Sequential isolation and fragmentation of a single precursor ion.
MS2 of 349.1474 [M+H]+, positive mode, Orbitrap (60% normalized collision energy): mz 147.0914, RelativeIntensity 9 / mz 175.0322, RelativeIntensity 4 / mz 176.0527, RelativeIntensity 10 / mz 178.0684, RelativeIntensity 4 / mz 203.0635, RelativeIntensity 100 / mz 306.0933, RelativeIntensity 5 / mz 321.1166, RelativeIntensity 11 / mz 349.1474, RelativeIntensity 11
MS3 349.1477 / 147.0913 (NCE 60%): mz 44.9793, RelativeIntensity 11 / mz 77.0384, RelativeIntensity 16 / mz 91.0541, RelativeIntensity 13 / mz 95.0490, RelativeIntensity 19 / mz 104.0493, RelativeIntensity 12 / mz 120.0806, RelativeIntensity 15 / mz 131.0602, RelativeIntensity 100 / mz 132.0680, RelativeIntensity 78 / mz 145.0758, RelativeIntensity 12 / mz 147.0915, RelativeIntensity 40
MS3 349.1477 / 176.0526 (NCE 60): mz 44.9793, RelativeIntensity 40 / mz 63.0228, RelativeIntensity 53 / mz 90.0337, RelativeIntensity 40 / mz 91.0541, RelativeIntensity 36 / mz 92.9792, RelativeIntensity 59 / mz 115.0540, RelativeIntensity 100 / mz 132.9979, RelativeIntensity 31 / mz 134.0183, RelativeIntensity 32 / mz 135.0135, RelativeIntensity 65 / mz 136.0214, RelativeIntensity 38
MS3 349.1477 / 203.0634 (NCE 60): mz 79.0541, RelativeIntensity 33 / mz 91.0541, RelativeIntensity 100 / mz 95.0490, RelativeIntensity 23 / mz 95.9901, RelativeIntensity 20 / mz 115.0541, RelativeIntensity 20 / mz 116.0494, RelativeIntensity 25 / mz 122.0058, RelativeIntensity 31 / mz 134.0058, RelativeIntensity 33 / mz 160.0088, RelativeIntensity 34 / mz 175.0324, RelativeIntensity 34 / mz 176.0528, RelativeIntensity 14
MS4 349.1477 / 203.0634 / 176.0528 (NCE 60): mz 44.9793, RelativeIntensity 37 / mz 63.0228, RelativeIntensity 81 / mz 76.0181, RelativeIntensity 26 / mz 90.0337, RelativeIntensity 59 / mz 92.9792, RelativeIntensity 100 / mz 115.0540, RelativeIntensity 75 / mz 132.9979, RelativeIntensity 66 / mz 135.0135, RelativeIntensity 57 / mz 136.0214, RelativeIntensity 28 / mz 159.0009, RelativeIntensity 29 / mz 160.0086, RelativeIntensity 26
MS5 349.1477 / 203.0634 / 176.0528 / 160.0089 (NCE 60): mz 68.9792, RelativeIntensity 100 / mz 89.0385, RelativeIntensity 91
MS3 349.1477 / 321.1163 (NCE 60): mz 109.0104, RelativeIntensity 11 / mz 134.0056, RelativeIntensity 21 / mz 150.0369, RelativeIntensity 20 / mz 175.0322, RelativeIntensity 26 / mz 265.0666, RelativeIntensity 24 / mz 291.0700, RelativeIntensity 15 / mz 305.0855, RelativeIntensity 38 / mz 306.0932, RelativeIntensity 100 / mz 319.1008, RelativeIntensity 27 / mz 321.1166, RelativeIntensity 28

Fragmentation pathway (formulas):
C20H21N4S+, minus C11H10N2S gives C9H11N2+
C20H21N4S+, minus C9H10N2 gives C11H11N2S+, minus CHN gives C10H10NS+
C20H21N4S+, minus C2H4 gives C18H17N4S+
- Anyone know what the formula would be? C20H20N4S
- Proposed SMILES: C1CCc2sc3nc(C)nc(-n4cnc5cc(C)c(C)cc54)c3c2C1
- Identify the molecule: 4-(5,6-dimethyl-1H-benzimidazol-1-yl)-2-methyl-5,6,7,8-tetrahydro[1]benzothieno[2,3-d]pyrimidine
